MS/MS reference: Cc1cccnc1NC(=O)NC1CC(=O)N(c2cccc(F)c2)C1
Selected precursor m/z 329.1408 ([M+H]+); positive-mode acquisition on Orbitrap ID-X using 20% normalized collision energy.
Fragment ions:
Small (up to 5%)	221.0721 [C11H10FN2O2+]
Medium (5 to 30%)	109.0758 [C6H9N2+],135.0551 [C7H7N2O+],329.1402 [C17H18FN4O2+]
Large (over 30%)	152.0815 [C7H10N3O+],178.0661 [C10H9FNO+]
